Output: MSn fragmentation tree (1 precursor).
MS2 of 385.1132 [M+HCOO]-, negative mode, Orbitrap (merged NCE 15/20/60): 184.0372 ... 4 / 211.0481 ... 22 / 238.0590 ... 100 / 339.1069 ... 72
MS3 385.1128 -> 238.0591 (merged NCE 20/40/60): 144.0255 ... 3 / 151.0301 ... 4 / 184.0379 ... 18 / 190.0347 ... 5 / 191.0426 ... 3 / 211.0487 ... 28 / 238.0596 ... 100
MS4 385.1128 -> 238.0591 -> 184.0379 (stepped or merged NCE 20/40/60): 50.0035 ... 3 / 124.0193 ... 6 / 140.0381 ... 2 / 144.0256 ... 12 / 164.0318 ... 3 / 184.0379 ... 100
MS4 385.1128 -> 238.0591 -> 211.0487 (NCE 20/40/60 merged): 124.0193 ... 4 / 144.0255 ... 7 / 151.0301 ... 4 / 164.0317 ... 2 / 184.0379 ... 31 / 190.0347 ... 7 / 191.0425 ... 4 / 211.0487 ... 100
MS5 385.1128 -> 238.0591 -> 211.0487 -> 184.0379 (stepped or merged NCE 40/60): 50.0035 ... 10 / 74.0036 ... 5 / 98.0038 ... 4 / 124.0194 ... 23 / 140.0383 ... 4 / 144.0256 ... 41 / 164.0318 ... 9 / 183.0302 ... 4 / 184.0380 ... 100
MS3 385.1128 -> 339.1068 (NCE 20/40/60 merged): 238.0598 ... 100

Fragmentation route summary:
C16H16F3N4O4- -(C5H9NO4)-> C11H7F3N3- -(C2H2N2)-> C9H5F3N-
C16H16F3N4O4- -(C5H9NO4)-> C11H7F3N3- -(CHN)-> C10H6F3N2- -(CHN)-> C9H5F3N-
C16H16F3N4O4- -(CH2O2)-> C15H14F3N4O2-
{"formula": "C15H15F3N4O2", "smiles": "CC(CO)NC(=O)Nc1cnc(-c2cccc(C(F)(F)F)c2)cn1"}
